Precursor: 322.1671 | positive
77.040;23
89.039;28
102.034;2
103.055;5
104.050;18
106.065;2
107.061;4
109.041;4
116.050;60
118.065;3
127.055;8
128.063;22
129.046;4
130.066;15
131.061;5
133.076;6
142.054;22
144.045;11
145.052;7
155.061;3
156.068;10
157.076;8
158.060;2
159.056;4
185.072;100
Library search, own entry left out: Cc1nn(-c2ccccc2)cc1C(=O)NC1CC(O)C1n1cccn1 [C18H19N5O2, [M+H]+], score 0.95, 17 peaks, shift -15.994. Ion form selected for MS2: [M+H]+. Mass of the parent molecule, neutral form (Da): 321.1590. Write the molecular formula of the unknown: C18H19N5O. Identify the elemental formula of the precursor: C18H20N5O+. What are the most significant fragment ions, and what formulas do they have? 185.072 C11H9N2O+, 157.076 C10H9N2+, 156.068 C10H8N2+, 142.054 C9H6N2+, 109.041 C5H5N2O+, 107.061 C6H7N2+, 77.040 C6H5+. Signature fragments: 77.040 = phenyl. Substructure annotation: amide; benzene ring; pyrazole. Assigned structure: Cc1nn(-c2ccccc2)cc1C(=O)N(C)CCc1cnccn1. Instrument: Bruker timsTOF Pro 2. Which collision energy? 60 eV. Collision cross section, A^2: 181.5.
